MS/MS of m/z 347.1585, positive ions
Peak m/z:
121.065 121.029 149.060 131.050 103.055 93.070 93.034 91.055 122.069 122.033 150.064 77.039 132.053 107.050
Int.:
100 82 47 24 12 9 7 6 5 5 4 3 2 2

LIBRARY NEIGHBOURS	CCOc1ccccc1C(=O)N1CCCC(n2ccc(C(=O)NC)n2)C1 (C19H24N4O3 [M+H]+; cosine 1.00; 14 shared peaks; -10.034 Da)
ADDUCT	[M+H]+
FORMULA	C16H21F3N2O3
SMILES	CCOc1ccccc1C(=O)N1CCN(CC(O)C(F)(F)F)CC1
INSTRUMENT	Bruker timsTOF Pro 2
COLLISION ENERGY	40 eV
CCS	177.2
